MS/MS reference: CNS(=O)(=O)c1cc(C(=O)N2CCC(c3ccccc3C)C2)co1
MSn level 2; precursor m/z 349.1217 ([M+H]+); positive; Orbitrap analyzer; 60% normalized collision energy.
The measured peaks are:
1) (55.0176; 16)
2) (83.0124; 59)
3) (96.0441; 19)
4) (105.0696; 43)
5) (117.0696; 19)
6) (130.0775; 25)
7) (145.1010; 15)
8) (188.0013; 100)
